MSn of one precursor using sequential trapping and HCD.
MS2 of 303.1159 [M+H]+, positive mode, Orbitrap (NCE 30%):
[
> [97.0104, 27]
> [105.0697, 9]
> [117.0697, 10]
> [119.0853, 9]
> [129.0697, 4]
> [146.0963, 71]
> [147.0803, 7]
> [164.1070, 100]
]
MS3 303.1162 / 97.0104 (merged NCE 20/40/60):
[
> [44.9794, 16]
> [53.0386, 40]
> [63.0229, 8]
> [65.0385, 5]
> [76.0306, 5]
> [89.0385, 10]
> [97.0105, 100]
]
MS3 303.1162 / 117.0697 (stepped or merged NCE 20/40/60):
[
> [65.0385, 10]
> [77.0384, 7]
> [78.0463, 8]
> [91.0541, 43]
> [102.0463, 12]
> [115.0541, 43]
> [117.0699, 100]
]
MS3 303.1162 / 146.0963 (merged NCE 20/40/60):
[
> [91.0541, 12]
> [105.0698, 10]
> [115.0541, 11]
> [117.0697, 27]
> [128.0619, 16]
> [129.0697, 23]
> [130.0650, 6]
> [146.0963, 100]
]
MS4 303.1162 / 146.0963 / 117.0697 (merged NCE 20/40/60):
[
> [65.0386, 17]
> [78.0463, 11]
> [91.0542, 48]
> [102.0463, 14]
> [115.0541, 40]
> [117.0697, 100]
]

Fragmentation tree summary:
C16H19N2O2S+, minus C11H14N2O2 gives C5H5S+
C16H19N2O2S+, minus C7H10N2O2S gives C9H9+
C16H19N2O2S+, minus C6H7NO2S gives C10H12N+, minus CH3N gives C9H9+
formula: C16H18N2O2S
smiles: O=C(NCc1cccs1)NCC1Cc2ccccc2CO1
